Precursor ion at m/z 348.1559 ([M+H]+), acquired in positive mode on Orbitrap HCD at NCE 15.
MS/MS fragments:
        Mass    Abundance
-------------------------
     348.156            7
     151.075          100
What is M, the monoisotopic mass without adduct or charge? 347.1481
Possible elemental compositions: C16H27FNO2PS (+0.6 ppm), C10H27ClN5O4P (-0.9 ppm), C17H21N3O5 (+1.4 ppm), C15H26NO6P (-3.3 ppm), C12H22ClN7O3 (+3.9 ppm); 29 CHNOPSFCl formulas within 5 ppm
Which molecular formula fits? C17H21N3O5
Which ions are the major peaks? 151.075 C9H11O2+
Q: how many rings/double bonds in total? 9
Top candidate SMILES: C(NC(=O)c1cc(C(=O)OCC)n(C)n1)c1cc(OC)cc(OC)c1
